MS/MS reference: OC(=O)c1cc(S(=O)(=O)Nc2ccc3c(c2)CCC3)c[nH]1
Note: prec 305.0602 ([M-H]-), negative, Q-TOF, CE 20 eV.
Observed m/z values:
- 128.989 (14) [C4H3NO2S-]
- 131.075 (4) [C9H9N-]
- 172.979 (3) [C5H3NO4S-]
- 195.035 (9) [C9H9NO2S-]
- 197.108 (13)
- 261.070 (100) [C13H13N2O2S-]
- 305.059 (67) [C14H13N2O4S-]
CCS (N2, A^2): 166.3
